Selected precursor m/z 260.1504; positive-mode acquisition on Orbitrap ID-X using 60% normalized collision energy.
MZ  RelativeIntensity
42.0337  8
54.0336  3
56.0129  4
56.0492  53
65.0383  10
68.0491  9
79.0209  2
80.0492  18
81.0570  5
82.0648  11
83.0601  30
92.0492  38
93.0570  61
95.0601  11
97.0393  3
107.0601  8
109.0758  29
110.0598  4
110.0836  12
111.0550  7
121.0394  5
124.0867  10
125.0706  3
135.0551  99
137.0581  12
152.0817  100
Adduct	[M+H]+
Neutral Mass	259.1433
Precursor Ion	C13H18N5O+
Fragments	152.0817 C7H10N3O+; 135.0551 C7H7N2O+; 109.0758 C6H9N2+; 93.0570 C6H7N+; 92.0492 C6H6N+
Formula	C13H17N5O
Rdbe	8
Groups	urea; pyridine; pyrazole
Smiles	Cc1nn(C)c(C)c1NC(=O)NCc1cccnc1
